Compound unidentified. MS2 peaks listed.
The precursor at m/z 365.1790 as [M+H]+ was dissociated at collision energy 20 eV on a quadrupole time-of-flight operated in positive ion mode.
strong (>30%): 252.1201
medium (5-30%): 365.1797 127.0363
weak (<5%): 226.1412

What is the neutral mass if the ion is [M+H]+? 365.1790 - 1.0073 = 364.1717 Da.
Mass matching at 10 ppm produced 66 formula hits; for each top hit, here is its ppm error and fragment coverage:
C13H20N10O3 -0.7 ppm, 100%
C18H22F2N4O2 +1.8 ppm, 100%
C12H24N6O7 +3.0 ppm, 100%
Coverage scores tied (C18H22F2N4O2, C13H20N10O3); formula set to C18H22F2N4O2 (+1.8 ppm, RDBE 9).
Proposed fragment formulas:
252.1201 C14H16F2NO+, loss of C4H7N3O
127.0363 C7H5F2+, loss of C11H18N4O2
Explained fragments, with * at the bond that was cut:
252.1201 *C(=O)N1CCC(CCc2ccc(F)cc2F)CC1
127.0363 *Cc1ccc(F)cc1F
Identified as Cc1nc(CNC(=O)N2CCC(CCc3ccc(F)cc3F)CC2)no1 (molecular formula C18H22F2N4O2).
